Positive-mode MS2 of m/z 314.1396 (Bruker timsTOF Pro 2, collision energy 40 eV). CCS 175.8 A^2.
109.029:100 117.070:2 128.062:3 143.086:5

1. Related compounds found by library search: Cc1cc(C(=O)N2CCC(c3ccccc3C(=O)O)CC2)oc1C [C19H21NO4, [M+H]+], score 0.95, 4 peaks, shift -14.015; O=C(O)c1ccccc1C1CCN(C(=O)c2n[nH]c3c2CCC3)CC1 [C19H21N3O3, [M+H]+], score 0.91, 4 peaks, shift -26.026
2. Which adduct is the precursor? [M+H]+
3. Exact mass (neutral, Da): 313.1314
4. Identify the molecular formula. C18H19NO4
5. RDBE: 10
6. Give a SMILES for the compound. Cc1ccc(C(=O)N2CCC(c3ccccc3C(=O)O)CC2)o1
